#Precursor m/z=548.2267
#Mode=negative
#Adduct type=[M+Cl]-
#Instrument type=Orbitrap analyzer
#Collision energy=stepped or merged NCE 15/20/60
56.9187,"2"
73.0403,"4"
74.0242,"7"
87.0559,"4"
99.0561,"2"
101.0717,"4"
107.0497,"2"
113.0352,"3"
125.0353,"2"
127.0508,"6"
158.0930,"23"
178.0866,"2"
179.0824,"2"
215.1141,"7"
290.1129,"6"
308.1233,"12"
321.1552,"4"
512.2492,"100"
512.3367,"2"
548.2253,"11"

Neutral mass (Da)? 513.2587. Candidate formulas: C24H34F3N5O4 (+2.0 ppm), C20H39F4NO9 (+2.3 ppm), C26H35N5O6 (-2.8 ppm), C17H37FN9O6P (-3.0 ppm); 96 CHNOPSFCl formulas within 5 ppm. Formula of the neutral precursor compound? C26H35N5O6. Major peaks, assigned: 512.2492 C26H34N5O6-, 215.1141 C8H15N4O3-, 158.0930 C6H12N3O2-. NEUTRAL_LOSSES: ClH (hydrogen chloride) to 512.2492. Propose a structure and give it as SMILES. CC(NC(=O)C(N)Cc1ccc(O)cc1)C(=O)NCC(=O)N(C)C(Cc1ccccc1)C(=O)NCCO. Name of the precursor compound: DAMGO.
